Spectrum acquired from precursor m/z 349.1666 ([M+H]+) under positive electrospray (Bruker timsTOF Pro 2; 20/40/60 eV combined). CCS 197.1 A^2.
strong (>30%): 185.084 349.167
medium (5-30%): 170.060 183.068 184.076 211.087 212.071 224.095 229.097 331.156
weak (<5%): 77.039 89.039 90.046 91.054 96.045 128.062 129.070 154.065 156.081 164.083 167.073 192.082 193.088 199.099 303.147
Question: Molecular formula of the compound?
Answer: C20H20N4O2
Question: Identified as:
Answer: N-(3-cyclopropyl-4-methyl-1H-pyrazol-5-yl)-4-methyl-3-(pyridin-4-yloxy)benzamide
Question: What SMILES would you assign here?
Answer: O(c1ccncc1)c1cc(C(=O)Nc2[nH]nc(C3CC3)c2C)ccc1C
